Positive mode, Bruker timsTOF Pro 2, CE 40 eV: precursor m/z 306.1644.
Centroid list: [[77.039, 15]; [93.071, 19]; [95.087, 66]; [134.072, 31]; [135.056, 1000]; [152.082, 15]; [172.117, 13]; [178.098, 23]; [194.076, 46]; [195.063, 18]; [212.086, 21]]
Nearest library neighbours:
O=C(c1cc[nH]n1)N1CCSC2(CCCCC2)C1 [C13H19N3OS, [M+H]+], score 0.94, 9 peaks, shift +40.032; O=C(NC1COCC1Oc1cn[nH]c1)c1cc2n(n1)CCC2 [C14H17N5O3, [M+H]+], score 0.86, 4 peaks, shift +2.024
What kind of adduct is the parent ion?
[M+H]+
MONOISOTOPIC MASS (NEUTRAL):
305.1562
Formulas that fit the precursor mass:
C15H28ClNOS (-2.9 ppm), C16H23N3OS (+3.1 ppm), C14H25FNO3P (+5.0 ppm), C12H23N3O6 (-5.1 ppm), C17H24NO2P (+8.7 ppm); 22 CHNOPSFCl formulas within 10 ppm
What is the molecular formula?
C16H23N3OS
Number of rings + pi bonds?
7
Which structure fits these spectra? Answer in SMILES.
O=C(c1n[nH]c2c1CCC2)N1CCSC2(CCCCC2)C1
